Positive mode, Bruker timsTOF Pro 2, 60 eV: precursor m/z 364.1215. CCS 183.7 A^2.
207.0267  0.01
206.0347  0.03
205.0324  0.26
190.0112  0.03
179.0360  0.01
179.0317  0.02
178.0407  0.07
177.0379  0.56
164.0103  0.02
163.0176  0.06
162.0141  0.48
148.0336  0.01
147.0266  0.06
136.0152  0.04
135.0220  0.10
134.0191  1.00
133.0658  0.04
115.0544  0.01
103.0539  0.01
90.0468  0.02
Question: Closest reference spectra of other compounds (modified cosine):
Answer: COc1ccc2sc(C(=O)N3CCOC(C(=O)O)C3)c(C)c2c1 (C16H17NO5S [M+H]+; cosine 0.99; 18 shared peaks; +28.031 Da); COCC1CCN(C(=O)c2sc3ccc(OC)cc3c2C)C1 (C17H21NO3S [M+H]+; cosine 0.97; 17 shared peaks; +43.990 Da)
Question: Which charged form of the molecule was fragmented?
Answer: [M+H]+
Question: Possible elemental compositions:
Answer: C18H21NO5S (+0.5 ppm), C13H24F3NO3S2 (-2.1 ppm), C14H20F2N3O4P (-4.8 ppm); 96 CHNOPSFCl formulas within 10 ppm
Question: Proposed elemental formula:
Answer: C18H21NO5S
Question: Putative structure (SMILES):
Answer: COc1ccc2sc(C(=O)N(CC(=O)O)C3CCOCC3)c(C)c2c1
Question: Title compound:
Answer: 2-[1-(5-methoxy-3-methyl-1-benzothiophen-2-yl)-N-(oxan-4-yl)formamido]acetic acid
